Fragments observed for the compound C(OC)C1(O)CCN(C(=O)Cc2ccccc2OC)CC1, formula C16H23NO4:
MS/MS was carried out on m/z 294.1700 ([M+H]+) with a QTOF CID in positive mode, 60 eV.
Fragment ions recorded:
{"mass": [65.0386, 77.0384, 79.0543, 80.0495, 81.0574, 91.0544, 93.0698, 94.0652, 96.0809, 121.0651], "relInt": [51, 36, 23, 28, 56, 999, 35, 29, 167, 77]}
